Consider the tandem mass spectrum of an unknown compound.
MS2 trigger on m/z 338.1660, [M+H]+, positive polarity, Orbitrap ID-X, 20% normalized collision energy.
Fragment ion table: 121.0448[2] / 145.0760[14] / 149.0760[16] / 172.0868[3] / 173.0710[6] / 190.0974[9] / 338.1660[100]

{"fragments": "190.0974 C10H12N3O+; 173.0710 C10H9N2O+; 149.0760 C10H10F+; 145.0760 C9H9N2+", "formula": "C20H20FN3O", "rdbe": "12", "smiles": "Cc1cccn2c(CC(=O)NCC3(c4ccc(F)cc4)CC3)cnc12"}
